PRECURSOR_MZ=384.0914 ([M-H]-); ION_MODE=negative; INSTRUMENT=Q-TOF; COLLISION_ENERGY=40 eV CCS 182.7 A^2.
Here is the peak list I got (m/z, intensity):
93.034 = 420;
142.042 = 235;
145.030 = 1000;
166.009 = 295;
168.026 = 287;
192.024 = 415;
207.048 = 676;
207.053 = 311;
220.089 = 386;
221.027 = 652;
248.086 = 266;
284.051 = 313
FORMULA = C20H19NO5S
SMILES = CC(c1ccc(S(C)(=O)=O)cc1)N(C)C(=O)c1cc(=O)c2ccccc2o1
NAME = N-[1-(4-methanesulfonylphenyl)ethyl]-N-methyl-4-oxo-4H-chromene-2-carboxamide
